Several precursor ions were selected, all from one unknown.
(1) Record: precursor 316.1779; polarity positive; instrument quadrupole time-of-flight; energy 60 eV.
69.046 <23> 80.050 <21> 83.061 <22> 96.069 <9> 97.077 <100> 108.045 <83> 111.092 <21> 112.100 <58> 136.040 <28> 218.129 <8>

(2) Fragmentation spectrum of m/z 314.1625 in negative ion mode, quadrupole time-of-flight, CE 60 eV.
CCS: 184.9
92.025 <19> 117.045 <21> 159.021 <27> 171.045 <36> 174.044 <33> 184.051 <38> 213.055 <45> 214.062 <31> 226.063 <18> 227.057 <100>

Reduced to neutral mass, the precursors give 315.1706 from 316.1779 as [M+H]+, 315.1698 from 314.1625 as [M-H]-.
Predicted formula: C16H21N5O2
Interpreted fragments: from the [M-H]- precursor, 227.057 C11H7N4O2-; 214.062 C11H8N3O2-; 213.055 C11H7N3O2-; 117.045 C7H5N2-; 92.025 C4H2N3-
Please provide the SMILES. CCN1CCN(C(=O)c2cc(C)nc(O)c2)CC1c1ncc[nH]1
